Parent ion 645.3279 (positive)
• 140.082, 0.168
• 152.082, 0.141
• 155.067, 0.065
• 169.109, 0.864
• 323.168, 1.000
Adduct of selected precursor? [2M+H]+. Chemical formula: C16H20F2N4O. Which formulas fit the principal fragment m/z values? 323.168 C16H21F2N4O+; 169.109 C7H13N4O+; 152.082 C7H10N3O+; 140.082 C6H10N3O+. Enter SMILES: CC(C)(NCc1nnc2n1CCOCC2)c1ccc(F)c(F)c1. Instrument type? Bruker timsTOF Pro 2. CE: stepped 20/40/60 eV. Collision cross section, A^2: 235.7.
